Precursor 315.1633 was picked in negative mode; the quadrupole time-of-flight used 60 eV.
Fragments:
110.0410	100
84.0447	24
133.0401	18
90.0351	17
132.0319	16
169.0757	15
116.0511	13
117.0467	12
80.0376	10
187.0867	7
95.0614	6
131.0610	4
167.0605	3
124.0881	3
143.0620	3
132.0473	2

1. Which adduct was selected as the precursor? [M-H]-
2. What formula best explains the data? C17H21FN4O
3. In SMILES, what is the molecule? c1ccc(N2CCC(C(=O)NCc3cc(CC)n[nH]3)C2)c(F)c1
